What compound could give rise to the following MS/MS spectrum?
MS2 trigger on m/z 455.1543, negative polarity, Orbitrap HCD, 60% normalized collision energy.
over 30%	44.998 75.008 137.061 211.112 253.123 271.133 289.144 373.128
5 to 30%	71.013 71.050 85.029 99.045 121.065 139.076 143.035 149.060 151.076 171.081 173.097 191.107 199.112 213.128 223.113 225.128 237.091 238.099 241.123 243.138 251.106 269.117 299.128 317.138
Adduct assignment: [M+HCOO]-. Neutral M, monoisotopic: 410.1577. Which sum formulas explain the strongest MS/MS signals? 373.128 C20H21O7-, 271.133 C17H19O3-, 137.061 C8H9O2-, 75.008 C2H3O3-, 44.998 CHO2-. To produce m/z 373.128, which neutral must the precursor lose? CH6O4. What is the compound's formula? C20H26O9. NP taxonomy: Terpenoids; Triterpenoids. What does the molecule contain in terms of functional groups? lactone; ketone; alcohol. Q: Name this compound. Bruceine D. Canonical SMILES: C12(C)OCC34C(CC5C(C)=CC(=O)C(O)C5(C)C3C(O)C1O)OC(=O)C(O)C24O. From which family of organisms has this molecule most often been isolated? Simaroubaceae.
